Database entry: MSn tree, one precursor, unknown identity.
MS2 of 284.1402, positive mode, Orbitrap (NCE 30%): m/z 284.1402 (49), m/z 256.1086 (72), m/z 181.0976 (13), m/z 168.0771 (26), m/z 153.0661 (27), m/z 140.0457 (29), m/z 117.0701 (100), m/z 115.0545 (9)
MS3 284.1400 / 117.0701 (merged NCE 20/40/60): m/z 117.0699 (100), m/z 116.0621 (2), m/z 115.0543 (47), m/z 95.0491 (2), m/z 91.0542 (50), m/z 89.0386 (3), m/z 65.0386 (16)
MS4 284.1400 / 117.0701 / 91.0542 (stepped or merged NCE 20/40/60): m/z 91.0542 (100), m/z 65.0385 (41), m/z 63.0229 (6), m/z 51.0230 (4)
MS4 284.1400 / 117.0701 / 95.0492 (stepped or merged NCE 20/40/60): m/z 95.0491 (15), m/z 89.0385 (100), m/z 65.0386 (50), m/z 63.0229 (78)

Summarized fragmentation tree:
C16H18N3O2+, minus C7H9N3O2 gives C9H9+, minus C2H2 gives C7H7+
1. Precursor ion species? [M+H]+
2. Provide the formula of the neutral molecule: C16H17N3O2
3. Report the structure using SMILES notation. CCOC(=O)c1cnc(NC2(c3ccccc3)CC2)nc1
